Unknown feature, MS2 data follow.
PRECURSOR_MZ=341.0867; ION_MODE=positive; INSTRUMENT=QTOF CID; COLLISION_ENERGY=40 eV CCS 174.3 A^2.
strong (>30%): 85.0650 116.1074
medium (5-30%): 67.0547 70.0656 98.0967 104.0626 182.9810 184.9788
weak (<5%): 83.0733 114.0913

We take [M+H]+, so the intact neutral weighs 341.0867 - 1.0073 = 340.0794 Da.
Elemental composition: C15H21BrN2O2, +2.3 ppm, RDBE 6.
The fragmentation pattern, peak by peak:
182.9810 C8H8Br+, loss of C7H14N2O2
116.1074 C6H14NO+, loss of C9H8BrNO
104.0626 C8H8+, loss of C7H14BrN2O2
98.0967 C6H12N+, loss of C9H10BrNO2
85.0650 C5H9O+, loss of C10H13BrN2O
Here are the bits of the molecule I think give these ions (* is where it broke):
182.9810 *C(C)c1ccc(Br)cc1
116.1074 *N(C)CC1CCCO1
104.0626 *c1ccc(C(*)C)cc1
85.0650 *CC1CCCO1
Everything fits 1-[(1R)-1-(4-bromophenyl)ethyl]-3-methyl-3-[(oxolan-2-yl)methyl]urea, C15H21BrN2O2, SMILES c1(Br)ccc(C(C)NC(=O)N(C)CC2CCCO2)cc1.
